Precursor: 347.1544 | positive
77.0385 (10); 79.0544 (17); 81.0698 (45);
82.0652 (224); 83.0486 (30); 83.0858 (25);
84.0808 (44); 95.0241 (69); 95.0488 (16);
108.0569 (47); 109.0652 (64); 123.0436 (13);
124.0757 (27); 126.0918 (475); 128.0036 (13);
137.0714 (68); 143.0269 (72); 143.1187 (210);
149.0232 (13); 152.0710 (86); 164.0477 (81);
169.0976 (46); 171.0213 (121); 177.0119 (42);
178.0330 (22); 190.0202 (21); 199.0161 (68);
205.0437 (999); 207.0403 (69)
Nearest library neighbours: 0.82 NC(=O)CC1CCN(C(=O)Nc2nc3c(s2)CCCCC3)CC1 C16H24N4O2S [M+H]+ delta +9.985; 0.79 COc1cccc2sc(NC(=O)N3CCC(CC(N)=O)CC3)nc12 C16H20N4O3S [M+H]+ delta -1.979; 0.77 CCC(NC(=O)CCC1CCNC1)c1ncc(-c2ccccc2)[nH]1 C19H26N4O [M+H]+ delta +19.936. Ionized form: [M+H]+. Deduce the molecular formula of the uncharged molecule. C17H22N4O2S. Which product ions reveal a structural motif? 84.0808 = tetrahydropyridinium (piperidine type). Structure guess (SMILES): CCc1ccc2nc(NC(=O)N3CCC(CC(N)=O)CC3)sc2c1. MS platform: Bruker timsTOF Pro 2. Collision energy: 40 eV. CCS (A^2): 186.2.
